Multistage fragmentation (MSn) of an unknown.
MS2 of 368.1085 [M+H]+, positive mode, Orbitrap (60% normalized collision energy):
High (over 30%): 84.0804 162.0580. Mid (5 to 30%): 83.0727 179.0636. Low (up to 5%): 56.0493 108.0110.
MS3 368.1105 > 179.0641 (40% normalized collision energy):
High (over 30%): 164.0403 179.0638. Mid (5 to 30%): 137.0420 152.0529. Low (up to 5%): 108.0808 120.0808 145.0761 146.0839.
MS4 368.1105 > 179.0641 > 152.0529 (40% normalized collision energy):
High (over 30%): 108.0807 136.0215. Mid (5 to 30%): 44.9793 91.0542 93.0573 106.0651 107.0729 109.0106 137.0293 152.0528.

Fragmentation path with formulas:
C16H22N3O3S2+ -(C7H11NO3S)-> C9H11N2S+ -(CHN)-> C8H10NS+
{"formula": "C16H21N3O3S2", "smiles": "N1(S(C)(=O)=O)CCCCC1C(=O)Nc1nc2cc(C)cc(C)c2s1"}
